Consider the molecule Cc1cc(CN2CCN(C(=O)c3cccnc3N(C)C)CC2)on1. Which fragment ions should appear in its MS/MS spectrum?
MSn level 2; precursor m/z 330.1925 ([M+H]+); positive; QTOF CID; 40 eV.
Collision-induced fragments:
dominant (>30%): 149.0716 | intermediate (5-30%): 78.0342, 121.0766 | minor (<5%): 80.0500, 92.0499, 94.0655, 122.0603
